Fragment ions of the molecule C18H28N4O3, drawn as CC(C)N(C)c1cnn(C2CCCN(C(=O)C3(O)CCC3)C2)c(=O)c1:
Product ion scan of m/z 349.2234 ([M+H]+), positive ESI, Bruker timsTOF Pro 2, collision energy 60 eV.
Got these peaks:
84.0811 [100]
94.0657 [5]
108.0809 [4]
110.0604 [3]
126.0666 [59]
136.0764 [4]
164.1076 [5]
168.1137 [47]
